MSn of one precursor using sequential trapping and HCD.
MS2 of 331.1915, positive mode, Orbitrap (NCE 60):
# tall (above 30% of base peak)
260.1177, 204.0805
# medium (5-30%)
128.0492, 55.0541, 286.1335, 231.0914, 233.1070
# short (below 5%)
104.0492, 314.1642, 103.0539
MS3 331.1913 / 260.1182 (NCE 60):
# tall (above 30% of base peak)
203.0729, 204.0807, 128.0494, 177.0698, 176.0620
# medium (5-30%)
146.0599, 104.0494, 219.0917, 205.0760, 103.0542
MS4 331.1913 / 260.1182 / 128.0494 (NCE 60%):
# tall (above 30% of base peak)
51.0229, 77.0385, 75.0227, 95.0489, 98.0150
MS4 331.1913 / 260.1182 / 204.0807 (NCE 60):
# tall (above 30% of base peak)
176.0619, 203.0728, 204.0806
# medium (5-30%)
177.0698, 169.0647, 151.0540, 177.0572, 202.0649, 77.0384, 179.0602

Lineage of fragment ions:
C21H23N4+, minus C4H9N gives C17H14N3+, minus C2H4N2 gives C15H10N+
adduct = [M+H]+
formula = C21H22N4
smiles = NC1CCN(c2cnc(-c3ccccc3)c(-c3ccccc3)n2)CC1
name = 1-(5,6-DIPHENYLPYRAZIN-2-YL)PIPERIDIN-4-AMINE
